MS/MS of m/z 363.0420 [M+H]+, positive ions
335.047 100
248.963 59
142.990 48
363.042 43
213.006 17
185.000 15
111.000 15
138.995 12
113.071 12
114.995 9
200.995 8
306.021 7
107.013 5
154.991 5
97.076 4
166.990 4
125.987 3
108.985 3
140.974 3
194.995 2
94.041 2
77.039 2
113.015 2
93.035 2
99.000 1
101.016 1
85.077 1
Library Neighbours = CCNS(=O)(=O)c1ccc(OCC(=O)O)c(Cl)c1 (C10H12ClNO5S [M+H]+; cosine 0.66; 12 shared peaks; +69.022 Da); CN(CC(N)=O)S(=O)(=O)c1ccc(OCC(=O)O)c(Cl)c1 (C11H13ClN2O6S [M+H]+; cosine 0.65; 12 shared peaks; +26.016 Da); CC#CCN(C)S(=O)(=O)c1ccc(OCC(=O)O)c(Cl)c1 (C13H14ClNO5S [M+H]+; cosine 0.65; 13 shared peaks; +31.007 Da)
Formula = C13H15ClN2O6S
Smiles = CC1CN(S(=O)(=O)c2ccc(OCC(=O)O)c(Cl)c2)CC(=O)N1
Instrument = Bruker timsTOF Pro 2
Collision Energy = stepped 20/40/60 eV
Ccs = 170.0
